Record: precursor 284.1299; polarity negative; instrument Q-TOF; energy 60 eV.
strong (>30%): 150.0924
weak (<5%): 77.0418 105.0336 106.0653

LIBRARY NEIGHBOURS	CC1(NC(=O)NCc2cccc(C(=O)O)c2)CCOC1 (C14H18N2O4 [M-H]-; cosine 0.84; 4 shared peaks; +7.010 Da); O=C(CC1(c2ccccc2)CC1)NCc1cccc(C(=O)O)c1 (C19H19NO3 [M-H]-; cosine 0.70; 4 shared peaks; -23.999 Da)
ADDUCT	[M-H]-
NEUTRAL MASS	285.1365
CANDIDATE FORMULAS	C17H19NO3 (+2.4 ppm), C12H19F4NO2 (+7.0 ppm), C10H16FN7O2 (+7.8 ppm), C10H24FN3OS2 (+9.4 ppm); 23 CHNOPSFCl formulas within 10 ppm
FORMULA	C17H19NO3
FRAGMENTS	150.0924 C9H12NO-
SMILES	O=C(O)c1cccc(CNC(=O)C2C3C4CCC(C4)C23)c1
